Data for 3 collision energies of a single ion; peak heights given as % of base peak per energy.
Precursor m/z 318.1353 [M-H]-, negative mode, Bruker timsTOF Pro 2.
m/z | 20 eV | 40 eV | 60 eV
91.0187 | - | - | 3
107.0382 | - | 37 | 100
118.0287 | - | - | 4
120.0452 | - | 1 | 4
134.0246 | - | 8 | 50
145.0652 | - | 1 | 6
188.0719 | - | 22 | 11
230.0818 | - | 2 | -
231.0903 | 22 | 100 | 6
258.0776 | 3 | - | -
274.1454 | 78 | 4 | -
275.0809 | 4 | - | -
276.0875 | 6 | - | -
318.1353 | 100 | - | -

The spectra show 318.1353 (C17H20NO5-) as the strongest signal at low energy, with 107.0382 (C6H5NO-) taking its place at high energy.
1. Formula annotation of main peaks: 274.1454 C16H20NO3-, 231.0903 C13H13NO3-, 188.0719 C11H10NO2-, 134.0246 C7H4NO2-, 107.0382 C6H5NO-
2. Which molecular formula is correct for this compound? C17H21NO5
3. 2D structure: C(C)(C)Oc1ccc(C(=O)O)cc1NC(=O)C1CC2CCC1O2
